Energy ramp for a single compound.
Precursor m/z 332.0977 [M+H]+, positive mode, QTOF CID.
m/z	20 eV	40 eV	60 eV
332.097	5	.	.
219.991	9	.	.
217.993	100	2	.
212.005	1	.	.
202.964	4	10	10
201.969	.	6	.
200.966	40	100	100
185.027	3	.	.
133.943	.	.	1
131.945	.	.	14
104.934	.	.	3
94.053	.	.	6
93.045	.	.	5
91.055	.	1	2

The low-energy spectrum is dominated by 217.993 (C6H9BrN3O+), the high-energy spectrum by 200.966 (C6H6BrN2O+).
Formula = C13H22BrN3O2
Name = 4-bromo-N-(4-hydroxy-2,3,3-trimethylbutan-2-yl)-1,5-dimethyl-1H-pyrazole-3-carboxamide
Smiles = CC(C)(CO)C(C)(C)NC(=O)c1nn(C)c(C)c1Br
